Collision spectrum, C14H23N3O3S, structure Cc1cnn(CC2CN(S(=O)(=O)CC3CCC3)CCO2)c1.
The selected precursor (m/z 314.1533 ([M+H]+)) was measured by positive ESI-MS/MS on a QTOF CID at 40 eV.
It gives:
83.061 20 C4H7N2+
98.061 40 C5H8NO+
100.076 89 C5H10NO+
121.077 42 C7H9N2+
137.072 19 C7H9N2O+
139.088 40 C7H11N2O+
146.028 15 C5H8NO2S+
182.130 100 C9H16N3O+
286.122 17 C12H20N3O3S+
314.154 31 C14H24N3O3S+
Ion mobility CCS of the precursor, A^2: 169.8
